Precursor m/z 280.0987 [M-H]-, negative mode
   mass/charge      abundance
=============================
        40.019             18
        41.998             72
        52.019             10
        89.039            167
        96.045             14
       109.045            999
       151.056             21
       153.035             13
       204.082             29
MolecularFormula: C14H16FNO4. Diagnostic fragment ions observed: 41.998 = cyanate. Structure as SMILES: Cc1cc(F)ccc1C(=O)NC1(C(=O)O)CCOCC1. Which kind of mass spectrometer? Orbitrap ID-X. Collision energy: NCE 60.
